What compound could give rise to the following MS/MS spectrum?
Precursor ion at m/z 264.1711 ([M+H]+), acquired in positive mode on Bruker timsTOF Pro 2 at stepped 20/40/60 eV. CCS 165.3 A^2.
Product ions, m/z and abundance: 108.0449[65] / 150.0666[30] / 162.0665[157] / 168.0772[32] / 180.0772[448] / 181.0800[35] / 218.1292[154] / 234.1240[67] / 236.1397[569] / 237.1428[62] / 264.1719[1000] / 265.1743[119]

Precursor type [M+H]+; M(neutral) = 264.1711 - 1.0073 = 263.1638 Da.
Accurate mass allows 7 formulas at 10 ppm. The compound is C14H21N3O2 (+1.7 ppm, 6 rings plus double bonds).
How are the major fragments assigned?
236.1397 C12H18N3O2+, loss of ethylene (C2H4)
234.1240 C12H16N3O2+, loss of C2H6
218.1292 C12H16N3O+, loss of ethanol (C2H6O)
180.0772 C8H10N3O2+, loss of C6H12
162.0665 C8H8N3O+, loss of C6H14O
150.0666 C7H8N3O+, loss of C7H14O
Likely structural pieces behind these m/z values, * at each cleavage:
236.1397 *OC(=O)c1c(C)nc(N2CCC(C)C2)nc1C
234.1240 *OC(=O)c1c(C)nc(N2CCC(C)C2)nc1C
218.1292 *C(=O)c1c(C)nc(N2CCC(C)C2)nc1C
The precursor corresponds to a C14H21N3O2 species with structure CCOC(=O)c1c(C)nc(N2CCC(C)C2)nc1C.
